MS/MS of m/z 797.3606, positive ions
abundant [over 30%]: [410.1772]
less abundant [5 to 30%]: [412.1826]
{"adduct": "[2M+Na]+", "formula": "C20H23F2N5O", "instrument": "Bruker timsTOF Pro 2", "collision_energy": "60 eV", "ccs": "251.5"}
